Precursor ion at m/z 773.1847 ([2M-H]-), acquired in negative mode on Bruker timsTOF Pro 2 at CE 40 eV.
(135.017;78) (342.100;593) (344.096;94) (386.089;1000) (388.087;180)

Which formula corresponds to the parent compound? C17H17ClF3N3O2
Main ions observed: 135.017 C4H2F3N2-
Substructures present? carboxylic acid, tertiary amine, benzene ring, piperidine, pyrazole, trifluoromethyl, aryl chloride
Putative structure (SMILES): O=C(O)c1ccc(CN2CCC(n3ccc(C(F)(F)F)n3)CC2)cc1Cl
